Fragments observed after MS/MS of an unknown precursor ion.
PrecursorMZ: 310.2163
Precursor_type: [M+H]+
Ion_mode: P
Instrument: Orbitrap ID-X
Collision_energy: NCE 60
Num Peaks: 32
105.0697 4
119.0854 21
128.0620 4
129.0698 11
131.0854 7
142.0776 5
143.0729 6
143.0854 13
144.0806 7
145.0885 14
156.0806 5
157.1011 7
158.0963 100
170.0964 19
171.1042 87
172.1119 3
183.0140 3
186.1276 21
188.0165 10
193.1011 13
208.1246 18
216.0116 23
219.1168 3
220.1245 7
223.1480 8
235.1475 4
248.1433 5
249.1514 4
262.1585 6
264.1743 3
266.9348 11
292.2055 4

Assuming [M+H]+, subtracting the adduct gives 310.2163 - 1.0073 = 309.2090 Da for the neutral.
Taking C21H27NO from the 7 candidates at 5 ppm (-0.8 ppm error, RDBE 9).
Can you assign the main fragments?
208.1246 C16H16+, loss of C5H12NO
193.1011 C15H13+, loss of C6H15NO
186.1276 C13H16N+, loss of C8H12O
171.1042 C12H13N+, loss of C9H15O
170.0964 C12H12N+, loss of C9H16O
158.0963 C11H12N+, loss of C10H16O
145.0885 C10H11N+, loss of C11H17O
143.0854 C11H11+, loss of C10H17NO
119.0854 C9H11+, loss of C12H17NO
ID: Cc1cc(C)cc(C(O)(c2cc(C)cc(C)c2)C2CCCN2)c1  FORMULA: C21H27NO
